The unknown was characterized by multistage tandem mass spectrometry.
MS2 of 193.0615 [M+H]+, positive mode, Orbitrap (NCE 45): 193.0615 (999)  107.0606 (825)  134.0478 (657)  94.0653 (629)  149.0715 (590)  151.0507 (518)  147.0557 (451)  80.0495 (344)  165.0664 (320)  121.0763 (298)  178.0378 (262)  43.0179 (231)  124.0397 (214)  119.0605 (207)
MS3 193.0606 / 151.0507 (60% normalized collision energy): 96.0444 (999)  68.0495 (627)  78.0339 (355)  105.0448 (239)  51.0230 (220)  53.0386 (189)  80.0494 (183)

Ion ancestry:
C9H9N2O3+, minus C2H2O gives C7H7N2O2+
1. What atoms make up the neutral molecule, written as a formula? C9H8N2O3
2. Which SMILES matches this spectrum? Cn1c(=O)[nH]c2ccc(C(=O)O)cc21
